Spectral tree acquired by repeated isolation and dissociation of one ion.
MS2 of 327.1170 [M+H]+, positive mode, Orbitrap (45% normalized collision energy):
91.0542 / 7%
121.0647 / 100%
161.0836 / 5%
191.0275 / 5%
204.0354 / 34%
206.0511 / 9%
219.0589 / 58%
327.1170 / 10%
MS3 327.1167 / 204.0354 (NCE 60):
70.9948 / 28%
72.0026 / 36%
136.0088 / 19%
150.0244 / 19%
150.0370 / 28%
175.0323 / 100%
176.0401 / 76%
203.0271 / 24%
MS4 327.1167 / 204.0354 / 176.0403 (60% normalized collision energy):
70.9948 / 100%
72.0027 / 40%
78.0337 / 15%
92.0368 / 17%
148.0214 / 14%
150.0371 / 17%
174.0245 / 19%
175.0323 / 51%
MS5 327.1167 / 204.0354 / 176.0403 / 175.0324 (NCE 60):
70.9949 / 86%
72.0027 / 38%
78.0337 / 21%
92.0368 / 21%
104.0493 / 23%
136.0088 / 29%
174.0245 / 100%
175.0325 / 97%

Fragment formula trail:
C18H19N2O2S+, minus C8H11O gives C10H8N2OS+, minus CO gives C9H8N2S+, minus H gives C9H7N2S+
FORMULA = C18H18N2O2S
SMILES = COc1ccc(Nc2nc(Cc3cccc(OC)c3)cs2)cc1
